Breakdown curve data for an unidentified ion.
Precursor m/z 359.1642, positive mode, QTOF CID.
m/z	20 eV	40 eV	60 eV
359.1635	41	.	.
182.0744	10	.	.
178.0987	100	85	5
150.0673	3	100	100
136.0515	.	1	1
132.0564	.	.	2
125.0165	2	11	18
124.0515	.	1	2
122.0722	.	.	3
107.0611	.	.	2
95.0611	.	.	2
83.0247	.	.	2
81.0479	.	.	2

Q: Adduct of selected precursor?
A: [M+H]+
Q: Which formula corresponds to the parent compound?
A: C19H23ClN4O
Q: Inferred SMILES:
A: Cn1nc(C2CCC2)cc1NC(=O)N(Cc1ccc(Cl)cc1)C1CC1
